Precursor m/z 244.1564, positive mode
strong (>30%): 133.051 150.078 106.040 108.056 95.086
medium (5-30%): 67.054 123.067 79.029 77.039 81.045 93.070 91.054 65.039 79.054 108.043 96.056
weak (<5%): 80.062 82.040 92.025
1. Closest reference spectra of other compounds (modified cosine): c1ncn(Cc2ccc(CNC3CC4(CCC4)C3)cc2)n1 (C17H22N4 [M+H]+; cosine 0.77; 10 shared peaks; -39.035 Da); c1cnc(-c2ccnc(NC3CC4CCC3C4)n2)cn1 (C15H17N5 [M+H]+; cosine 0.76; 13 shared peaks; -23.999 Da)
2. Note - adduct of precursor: [M+H]+
3. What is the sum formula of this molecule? C13H17N5
4. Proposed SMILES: c1nc(NC2CC3CCC2C3)c2ncn(C)c2n1
5. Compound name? N-{bicyclo[2.2.1]heptan-2-yl}-9-methyl-9H-purin-6-amine
6. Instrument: Bruker timsTOF Pro 2
7. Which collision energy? 60 eV
8. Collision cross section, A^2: 156.4
